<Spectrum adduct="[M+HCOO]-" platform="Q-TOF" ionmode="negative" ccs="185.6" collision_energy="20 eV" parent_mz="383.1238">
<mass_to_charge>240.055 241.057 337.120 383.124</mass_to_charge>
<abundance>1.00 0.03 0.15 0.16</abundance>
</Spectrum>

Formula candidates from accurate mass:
C14H19ClN6O2 (-0.6 ppm), C10H17F3N8S (+2.1 ppm), C12H23FN4O2S2 (+2.8 ppm); 67 CHNOPSFCl formulas within 10 ppm
Elemental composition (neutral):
C14H19ClN6O2
Formula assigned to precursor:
C15H20ClN6O4-
Annotated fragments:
337.120 C14H18ClN6O2-, 240.055 C10H11ClN3O2-
Neutral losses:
CH2O2 (formic acid from the adduct) to 337.120
What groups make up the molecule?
amide, alcohol, piperidine, pyrazole, aryl chloride
Deduced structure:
n1ncn(C)c1CC1(O)CCCN(C(=O)Cn2cc(Cl)cn2)C1
